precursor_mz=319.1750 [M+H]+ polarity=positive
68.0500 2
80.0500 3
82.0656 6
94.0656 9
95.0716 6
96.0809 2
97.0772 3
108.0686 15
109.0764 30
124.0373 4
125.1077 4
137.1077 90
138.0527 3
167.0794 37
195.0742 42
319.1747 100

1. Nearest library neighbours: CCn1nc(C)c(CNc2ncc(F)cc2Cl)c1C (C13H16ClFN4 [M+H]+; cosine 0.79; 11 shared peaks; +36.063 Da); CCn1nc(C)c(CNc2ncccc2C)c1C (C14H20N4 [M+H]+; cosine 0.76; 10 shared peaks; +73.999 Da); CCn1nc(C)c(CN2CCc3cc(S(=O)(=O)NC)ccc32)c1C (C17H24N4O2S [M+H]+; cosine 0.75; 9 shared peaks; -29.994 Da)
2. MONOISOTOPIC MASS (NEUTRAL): 318.1667
3. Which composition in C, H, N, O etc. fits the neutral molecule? C14H21F3N4O
4. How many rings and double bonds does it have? 5
5. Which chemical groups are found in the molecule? lactam; tertiary amine; piperazine; pyrazole; trifluoromethyl
6. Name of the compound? 4-[(1-ethyl-3,5-dimethyl-1H-pyrazol-4-yl)methyl]-1-(2,2,2-trifluoroethyl)piperazin-2-one
7. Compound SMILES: CCn1nc(C)c(CN2CCN(CC(F)(F)F)C(=O)C2)c1C
8. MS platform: Bruker timsTOF Pro 2
9. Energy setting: 20/40/60 eV combined
